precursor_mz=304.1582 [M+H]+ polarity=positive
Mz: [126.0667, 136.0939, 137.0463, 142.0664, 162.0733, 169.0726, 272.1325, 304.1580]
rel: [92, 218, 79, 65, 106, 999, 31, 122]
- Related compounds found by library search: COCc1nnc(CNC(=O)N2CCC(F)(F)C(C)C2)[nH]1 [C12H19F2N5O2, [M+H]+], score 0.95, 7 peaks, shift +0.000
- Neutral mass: 303.1507
- Formulas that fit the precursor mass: C12H19F2N5O2 (+0.8 ppm), C14H23ClFN3O (-1.5 ppm), C12H22FN5OS (-6.6 ppm), C18H17N5 (+8.3 ppm); 20 CHNOPSFCl formulas within 10 ppm
- what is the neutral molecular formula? C12H19F2N5O2
- PRECURSOR_FORMULA: C12H20F2N5O2+
- Determine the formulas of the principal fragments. 169.0726 C6H9N4O2+, 162.0733 C7H10F2NO+, 136.0939 C6H12F2N+
- Product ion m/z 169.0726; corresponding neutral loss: C6H11F2N
- Which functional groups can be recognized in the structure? methoxy; urea; piperidine
- Predicted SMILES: COCc1nnc(CNC(=O)N2CCC(F)(F)CC2C)[nH]1
- Which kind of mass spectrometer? Bruker timsTOF Pro 2
- CE: 20 eV
- CCS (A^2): 170.9
